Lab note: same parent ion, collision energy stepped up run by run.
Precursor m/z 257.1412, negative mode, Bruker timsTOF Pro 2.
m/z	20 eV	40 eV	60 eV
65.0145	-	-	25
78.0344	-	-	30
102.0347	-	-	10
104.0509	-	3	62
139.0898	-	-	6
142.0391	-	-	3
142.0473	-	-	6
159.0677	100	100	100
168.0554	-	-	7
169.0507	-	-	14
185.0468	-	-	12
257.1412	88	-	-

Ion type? [M-H]-. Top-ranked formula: C14H18N4O. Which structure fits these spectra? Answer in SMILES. CC(C)CCC(=O)Nc1cc(-c2ccncc2)n[nH]1.
